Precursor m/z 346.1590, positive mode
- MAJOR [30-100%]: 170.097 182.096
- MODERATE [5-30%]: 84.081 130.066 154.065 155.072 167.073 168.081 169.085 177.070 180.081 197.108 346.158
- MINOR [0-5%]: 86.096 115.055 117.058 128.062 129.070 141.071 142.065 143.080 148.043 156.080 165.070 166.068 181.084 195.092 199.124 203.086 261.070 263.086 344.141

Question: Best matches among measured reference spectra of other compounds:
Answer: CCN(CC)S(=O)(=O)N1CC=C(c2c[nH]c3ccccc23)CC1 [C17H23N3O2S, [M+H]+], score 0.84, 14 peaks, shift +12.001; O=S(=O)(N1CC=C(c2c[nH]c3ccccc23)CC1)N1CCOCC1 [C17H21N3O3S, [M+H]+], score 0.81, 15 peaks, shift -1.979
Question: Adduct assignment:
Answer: [M+H]+
Question: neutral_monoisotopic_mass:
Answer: 345.1511
Question: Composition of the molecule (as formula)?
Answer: C18H23N3O2S
Question: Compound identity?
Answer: 3-[1-(piperidine-1-sulfonyl)-1,2,3,6-tetrahydropyridin-4-yl]-1H-indole
Question: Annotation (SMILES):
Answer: O=S(=O)(N1CC=C(c2c[nH]c3ccccc23)CC1)N1CCCCC1
Question: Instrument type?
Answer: Bruker timsTOF Pro 2
Question: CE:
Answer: stepped 20/40/60 eV
Question: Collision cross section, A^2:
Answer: 177.2
